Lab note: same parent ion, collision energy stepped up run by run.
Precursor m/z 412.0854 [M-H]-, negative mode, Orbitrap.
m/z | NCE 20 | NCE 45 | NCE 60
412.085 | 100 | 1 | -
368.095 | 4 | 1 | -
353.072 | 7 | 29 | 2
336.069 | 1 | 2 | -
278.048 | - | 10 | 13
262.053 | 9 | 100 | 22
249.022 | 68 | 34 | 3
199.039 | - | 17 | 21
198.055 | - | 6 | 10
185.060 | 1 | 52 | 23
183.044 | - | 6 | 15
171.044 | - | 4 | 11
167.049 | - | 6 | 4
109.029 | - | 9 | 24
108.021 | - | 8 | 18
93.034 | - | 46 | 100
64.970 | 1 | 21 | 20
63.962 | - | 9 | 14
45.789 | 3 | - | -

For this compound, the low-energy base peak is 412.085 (C21H18NO6S-) and the high-energy base peak is 93.034 (C6H5O-).
Annotate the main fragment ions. 353.072 C19H15NO4S-; 278.048 C13H12NO4S-; 262.053 C13H12NO3S-; 249.022 C12H9O4S-; 185.060 C12H9O2-; 183.044 C12H7O2-; 109.029 C6H5O2-; 108.021 C6H4O2-
What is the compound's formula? C21H19NO6S
Top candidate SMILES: COc1ccccc1Oc1ccc(S(=O)(=O)NCc2ccc(C(=O)O)cc2)cc1
